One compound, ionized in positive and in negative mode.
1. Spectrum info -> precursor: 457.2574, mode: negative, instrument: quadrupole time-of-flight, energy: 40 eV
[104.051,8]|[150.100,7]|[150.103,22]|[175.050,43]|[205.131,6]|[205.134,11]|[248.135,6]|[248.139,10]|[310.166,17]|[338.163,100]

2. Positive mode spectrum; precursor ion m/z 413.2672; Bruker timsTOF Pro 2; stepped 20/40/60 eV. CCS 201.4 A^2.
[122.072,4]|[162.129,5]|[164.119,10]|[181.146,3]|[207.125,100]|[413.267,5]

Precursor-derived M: 412.2592 from 457.2574 as [M+HCOO]-, 412.2599 from 413.2672 as [M+H]+.
1. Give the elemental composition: C22H32N6O2
2. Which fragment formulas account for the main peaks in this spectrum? from the [M+H]+ precursor, 207.125 C10H15N4O+; 164.119 C9H14N3+; 162.129 C11H16N+; 122.072 C6H8N3+
3. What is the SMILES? CCN(CC)C(=O)C(NC(=O)NCCc1nnc2n1CCCCC2)c1ccccc1
